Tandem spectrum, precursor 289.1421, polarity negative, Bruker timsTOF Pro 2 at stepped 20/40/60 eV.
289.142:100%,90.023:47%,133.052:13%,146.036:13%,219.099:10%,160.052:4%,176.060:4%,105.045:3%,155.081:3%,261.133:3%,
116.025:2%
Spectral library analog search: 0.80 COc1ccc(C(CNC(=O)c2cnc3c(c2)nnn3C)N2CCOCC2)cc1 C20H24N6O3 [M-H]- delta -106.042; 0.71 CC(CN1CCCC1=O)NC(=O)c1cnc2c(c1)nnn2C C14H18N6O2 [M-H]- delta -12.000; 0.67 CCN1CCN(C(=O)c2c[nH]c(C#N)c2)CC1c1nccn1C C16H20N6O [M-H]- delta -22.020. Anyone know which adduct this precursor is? [M-H]-. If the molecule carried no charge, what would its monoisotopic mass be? 290.1491. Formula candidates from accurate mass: C13H18N6O2 (+0.9 ppm), C8H21F3N6S (-2.3 ppm), C18H23FS (-3.7 ppm), C18H20F2O (+4.0 ppm), C8H18F4N6O (+5.4 ppm); 22 CHNOPSFCl formulas within 10 ppm. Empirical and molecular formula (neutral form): C13H18N6O2. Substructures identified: amide, pyridine. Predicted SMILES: CC(C)C(=O)NCCNC(=O)c1cnc2c(c1)nnn2C.
